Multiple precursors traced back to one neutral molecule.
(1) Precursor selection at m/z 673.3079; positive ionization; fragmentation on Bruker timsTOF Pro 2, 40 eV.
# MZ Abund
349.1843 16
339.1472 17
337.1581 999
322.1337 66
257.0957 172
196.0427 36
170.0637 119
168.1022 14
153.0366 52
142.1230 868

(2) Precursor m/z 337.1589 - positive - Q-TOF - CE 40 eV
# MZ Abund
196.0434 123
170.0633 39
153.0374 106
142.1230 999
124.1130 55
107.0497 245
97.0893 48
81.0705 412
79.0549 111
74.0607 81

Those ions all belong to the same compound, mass 336.1503 from 673.3079 as [2M+H]+; 336.1516 from 337.1589 as [M+H]+.
{"formula": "C17H24N2O3S", "fragments": "from the [M+H]+ precursor, 196.0434 C9H10NO2S+, 142.1230 C8H16NO+, 107.0497 C7H7O+, 81.0705 C6H9+, 79.0549 C6H7+", "smiles": "CS(=O)c1ccc(CNC(=O)N2CCOC3(CCCC3)C2)cc1"}
